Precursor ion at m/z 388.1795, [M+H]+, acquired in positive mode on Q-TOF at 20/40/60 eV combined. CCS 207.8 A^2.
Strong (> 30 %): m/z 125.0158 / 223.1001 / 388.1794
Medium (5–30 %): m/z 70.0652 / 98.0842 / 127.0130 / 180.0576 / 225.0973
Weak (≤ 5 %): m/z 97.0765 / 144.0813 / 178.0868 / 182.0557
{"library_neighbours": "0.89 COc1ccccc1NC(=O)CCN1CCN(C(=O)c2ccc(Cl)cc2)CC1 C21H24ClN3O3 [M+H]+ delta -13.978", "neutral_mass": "387.1714", "candidate_formulas": "C21H26ClN3O2 (+2.2 ppm), C13H31Cl2N7S (-4.3 ppm), C22H21N5O2 (+7.0 ppm); 79 CHNOPSFCl formulas within 10 ppm", "formula": "C21H26ClN3O2", "fragments": "223.1001 C12H16ClN2+; 180.0576 C10H11ClN+; 178.0868 C10H12NO2+; 125.0158 C7H6Cl+; 98.0842 C5H10N2+; 97.0765 C5H9N2+; 70.0652 C4H8N+", "diagnostic_ions": "125.0158 = chlorobenzyl", "smiles": "COc1ccccc1NC(=O)CCN1CCN(Cc2ccc(Cl)cc2)CC1"}
